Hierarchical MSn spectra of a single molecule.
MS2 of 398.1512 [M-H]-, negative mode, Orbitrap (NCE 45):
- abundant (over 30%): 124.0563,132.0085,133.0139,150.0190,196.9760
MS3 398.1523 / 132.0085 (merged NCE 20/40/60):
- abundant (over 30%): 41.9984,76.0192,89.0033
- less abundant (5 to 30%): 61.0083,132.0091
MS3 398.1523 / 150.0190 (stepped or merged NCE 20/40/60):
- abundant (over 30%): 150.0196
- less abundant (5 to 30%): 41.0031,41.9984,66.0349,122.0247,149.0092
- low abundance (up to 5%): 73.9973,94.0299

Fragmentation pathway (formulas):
C21H21FN3O4-, minus C14H19FN2O2 gives C7H2NO2-
C21H21FN3O4-, minus C14H17FN2O gives C7H4NO3-
Neutral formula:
C21H22FN3O4
Structure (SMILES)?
C1(C)(C)Oc2ccc(NC(=O)C(=O)N3CCN(c4ccc(F)cc4)CC3)cc2O1
